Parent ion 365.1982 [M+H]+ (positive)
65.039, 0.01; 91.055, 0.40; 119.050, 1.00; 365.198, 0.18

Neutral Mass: 364.1899
Formula: C21H24N4O2
Fragments: 119.050 C8H7O+; 91.055 C7H7+
Smiles: Cc1ccc(C(=O)N2CCC(NC(=O)c3cnc(C4CC4)nc3)CC2)cc1
Instrument: Bruker timsTOF Pro 2
Collision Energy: stepped 20/40/60 eV
Ccs: 196.4
